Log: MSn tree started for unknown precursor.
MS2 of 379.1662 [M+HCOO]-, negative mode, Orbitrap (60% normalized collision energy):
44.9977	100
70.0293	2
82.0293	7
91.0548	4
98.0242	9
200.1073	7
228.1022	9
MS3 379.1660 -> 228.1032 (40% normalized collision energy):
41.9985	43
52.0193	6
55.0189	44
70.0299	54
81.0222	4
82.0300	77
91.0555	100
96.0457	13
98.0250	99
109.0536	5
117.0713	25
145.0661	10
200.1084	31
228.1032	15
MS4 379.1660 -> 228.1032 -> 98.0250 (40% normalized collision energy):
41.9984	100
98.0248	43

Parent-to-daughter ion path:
C22H23N2O4- -(C8H9NO2)-> C14H14NO2- -(C10H10)-> C4H4NO2-
Assigned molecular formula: C21H22N2O2
Enter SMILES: O=C(NCC1CC1c1ccccc1)C1CC(=O)N(c2ccccc2)C1
